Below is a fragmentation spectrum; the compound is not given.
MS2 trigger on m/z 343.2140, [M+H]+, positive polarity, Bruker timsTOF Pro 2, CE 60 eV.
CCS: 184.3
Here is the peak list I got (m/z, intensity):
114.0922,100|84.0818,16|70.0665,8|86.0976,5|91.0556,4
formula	C19H26N4O2
smiles	CCC(C(=O)Nc1ccn(CCN2CCOCC2)n1)c1ccccc1
name	N-{1-[2-(morpholin-4-yl)ethyl]-1H-pyrazol-3-yl}-2-phenylbutanamide
